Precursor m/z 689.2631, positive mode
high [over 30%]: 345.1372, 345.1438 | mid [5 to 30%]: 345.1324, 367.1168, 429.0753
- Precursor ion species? [2M+H]+
- What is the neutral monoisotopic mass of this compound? 344.1285
- From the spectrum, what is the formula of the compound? C17H17FN4O3
- MS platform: Bruker timsTOF Pro 2
- Energy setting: 20 eV
- Collision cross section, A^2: 234.7
